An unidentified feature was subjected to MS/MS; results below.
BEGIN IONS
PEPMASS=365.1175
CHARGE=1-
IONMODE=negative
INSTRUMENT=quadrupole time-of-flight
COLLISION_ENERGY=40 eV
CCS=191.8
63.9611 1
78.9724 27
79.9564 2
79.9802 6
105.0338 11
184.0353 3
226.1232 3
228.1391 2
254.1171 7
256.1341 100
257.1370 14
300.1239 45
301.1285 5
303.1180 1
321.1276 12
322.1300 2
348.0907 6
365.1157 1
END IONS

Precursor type [M-H]-; M(neutral) = 365.1175 + 1.0073 = 366.1248 Da.
Tolerance 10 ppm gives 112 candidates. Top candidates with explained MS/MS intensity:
C17H22N2O5S -0.5 ppm, 75%
C19H19N4O2P +0.6 ppm, 57%
C11H20F5N4O2P +1.0 ppm, 59%
C9H24ClFN6O4S -1.2 ppm, 68%
Since C17H22N2O5S explains more fragment intensity than any rival, it was chosen (-0.5 ppm, RDBE 8).
My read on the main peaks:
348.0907 C17H18NO5S-, loss of ammonia (H3N)
321.1276 C16H21N2O3S-, loss of carbon dioxide (CO2)
256.1341 C16H18NO2-, loss of CH3NO3S
254.1171 C16H16NO2-, loss of CH5NO3S
105.0338 C7H5O-, loss of C10H16N2O4S
79.9802 H2NO2S-, loss of C17H19NO3
78.9724 HNO2S-, loss of C17H20NO3
Observed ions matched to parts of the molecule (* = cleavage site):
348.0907 *S(=O)(=O)Cc1cccc(C(=O)N2C(C(=O)O)CC3CCCCC32)c1
321.1276 *C1CC2CCCCC2N1C(=O)c1cccc(CS(N)(=O)=O)c1
256.1341 *C(=O)C1CC2CCCCC2N1C(=O)c1cccc(*)c1
254.1171 *C(=O)C1CC2CCCCC2N1C(=O)c1cccc(*)c1
Everything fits NS(=O)(=O)Cc1cccc(C(=O)N2C(C(=O)O)CC3CCCCC32)c1, a C17H22N2O5S molecule.
